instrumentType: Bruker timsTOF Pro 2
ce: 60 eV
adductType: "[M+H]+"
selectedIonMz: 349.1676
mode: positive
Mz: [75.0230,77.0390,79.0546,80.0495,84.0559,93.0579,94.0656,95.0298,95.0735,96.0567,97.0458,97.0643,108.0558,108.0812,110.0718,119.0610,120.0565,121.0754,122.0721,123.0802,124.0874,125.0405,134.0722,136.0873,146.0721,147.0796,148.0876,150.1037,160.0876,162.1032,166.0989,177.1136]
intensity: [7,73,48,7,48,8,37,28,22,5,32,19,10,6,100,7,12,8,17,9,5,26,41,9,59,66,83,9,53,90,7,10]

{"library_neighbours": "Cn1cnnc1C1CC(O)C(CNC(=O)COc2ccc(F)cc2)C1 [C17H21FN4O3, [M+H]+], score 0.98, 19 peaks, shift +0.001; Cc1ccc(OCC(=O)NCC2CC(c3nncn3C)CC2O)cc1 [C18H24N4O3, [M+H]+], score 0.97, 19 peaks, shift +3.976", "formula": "C17H21FN4O3", "precursor_ion": "C17H22FN4O3+", "fragments": "125.0405 C7H6FO+; 110.0718 C5H8N3+; 97.0458 C6H6F+; 95.0298 C6H4F+; 94.0656 C6H8N+; 84.0559 C3H6N3+; 79.0546 C6H7+; 77.0390 C6H5+", "diagnostic_ions": "77.0390 = phenyl", "smiles": "Cn1cnnc1C1CC(O)C(CNC(=O)COc2ccccc2F)C1"}
